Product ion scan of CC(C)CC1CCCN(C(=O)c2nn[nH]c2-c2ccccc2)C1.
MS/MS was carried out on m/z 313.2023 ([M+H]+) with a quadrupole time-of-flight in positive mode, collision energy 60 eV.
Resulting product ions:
strong (>30%): 89.038 91.055 104.050 [C7H6N+] 172.050 [C9H6N3O+]
medium (5-30%): 77.039 [C6H5+] 103.055 116.049 118.065
Ion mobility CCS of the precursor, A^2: 256.9
